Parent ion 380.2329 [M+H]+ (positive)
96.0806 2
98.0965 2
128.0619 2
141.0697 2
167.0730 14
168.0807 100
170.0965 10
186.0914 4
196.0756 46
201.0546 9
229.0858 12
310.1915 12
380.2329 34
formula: C23H29N3O2
groups: amide; benzene ring; pyridine; piperidine
smiles: CC(C)C(=O)NCC1CCCN(C(=O)c2c3c(nc4ccccc24)CCC3)C1
instrument: Orbitrap ID-X
collision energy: NCE 20/45/60 merged
